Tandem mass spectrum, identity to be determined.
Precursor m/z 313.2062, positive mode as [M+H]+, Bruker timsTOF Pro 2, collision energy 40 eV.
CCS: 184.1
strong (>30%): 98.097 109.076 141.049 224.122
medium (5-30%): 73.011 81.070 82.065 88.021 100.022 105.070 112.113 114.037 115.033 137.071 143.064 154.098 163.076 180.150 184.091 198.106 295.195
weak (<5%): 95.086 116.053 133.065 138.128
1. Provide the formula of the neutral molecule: C15H28N4OS
2. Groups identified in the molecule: alcohol, tertiary amine, aniline nitrogen, piperazine
3. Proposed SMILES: CC1CN(c2nc(C(C)(C)C)ns2)CCN1CC(C)(C)O
